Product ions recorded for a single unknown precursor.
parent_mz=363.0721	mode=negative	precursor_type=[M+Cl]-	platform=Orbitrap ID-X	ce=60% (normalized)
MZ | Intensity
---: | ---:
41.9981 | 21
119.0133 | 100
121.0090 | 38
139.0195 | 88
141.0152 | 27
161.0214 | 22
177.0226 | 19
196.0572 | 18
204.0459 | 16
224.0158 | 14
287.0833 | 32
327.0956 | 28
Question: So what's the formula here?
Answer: C15H15F3N2O3
Question: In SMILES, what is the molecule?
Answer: O=C(c1cc(O)ccc1C(F)(F)F)N1CCN(C2CC2)C(=O)C1
